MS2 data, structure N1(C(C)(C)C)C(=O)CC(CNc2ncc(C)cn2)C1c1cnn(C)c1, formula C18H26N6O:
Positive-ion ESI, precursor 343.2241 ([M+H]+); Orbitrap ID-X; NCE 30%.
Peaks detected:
(122.071 | 100) [C6H8N3+]
(222.160 | 52) [C12H20N3O+]
(178.098 | 45) [C9H12N3O+]
(166.098 | 39) [C8H12N3O+]
(95.060 | 4) [C5H7N2+]
(121.076 | 4) [C7H9N2+]
(161.071 | 4) [C9H9N2O+]
(149.071 | 3) [C8H9N2O+]
